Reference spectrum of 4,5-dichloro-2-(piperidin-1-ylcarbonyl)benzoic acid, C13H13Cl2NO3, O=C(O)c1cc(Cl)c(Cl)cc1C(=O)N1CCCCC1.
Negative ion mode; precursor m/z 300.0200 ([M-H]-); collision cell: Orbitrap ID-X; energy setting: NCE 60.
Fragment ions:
strong (>30%): 110.0605 [C6H8NO-] 144.9608 [C6H3Cl2-] 220.0524 [C12H11ClNO-]
medium (5-30%): 184.0762 [C12H10NO-]
